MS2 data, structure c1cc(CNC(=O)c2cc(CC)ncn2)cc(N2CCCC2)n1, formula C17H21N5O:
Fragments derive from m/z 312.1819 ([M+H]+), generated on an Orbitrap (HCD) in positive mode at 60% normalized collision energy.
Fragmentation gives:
weak (≤ 5 %): 70.065; 80.049; 106.065; 132.081; 134.096; 144.081; 176.118; 294.172; 312.182 | medium (5–30 %): 109.076; 133.076; 161.107; 162.066; 177.126; 202.097 | strong (> 30 %): 204.113
